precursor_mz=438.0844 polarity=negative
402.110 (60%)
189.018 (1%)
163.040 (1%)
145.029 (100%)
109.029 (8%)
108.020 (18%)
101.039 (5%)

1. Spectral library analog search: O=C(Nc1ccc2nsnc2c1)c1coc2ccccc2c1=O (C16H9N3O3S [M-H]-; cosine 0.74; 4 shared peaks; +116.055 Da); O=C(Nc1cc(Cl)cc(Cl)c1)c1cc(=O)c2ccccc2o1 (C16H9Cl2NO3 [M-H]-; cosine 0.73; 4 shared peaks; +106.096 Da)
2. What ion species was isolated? [M+Cl]-
3. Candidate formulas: C12H18ClF4N7O2 (+0.8 ppm), C17H26ClN3O2S2 (-1.2 ppm), C22H17N3O5 (-4.5 ppm); 82 CHNOPSFCl formulas within 5 ppm
4. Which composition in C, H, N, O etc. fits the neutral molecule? C22H17N3O5
5. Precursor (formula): C22H17ClN3O5-
6. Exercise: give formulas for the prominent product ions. 402.110 C22H16N3O5-, 145.029 C9H5O2-, 109.029 C6H5O2-, 108.020 C4H2N3O-, 101.039 C8H5-
7. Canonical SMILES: O=C(Nc1cnn(CC2COc3ccccc3O2)c1)c1cc(=O)c2ccccc2o1
8. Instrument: Orbitrap ID-X
9. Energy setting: stepped or merged NCE 15/20/60
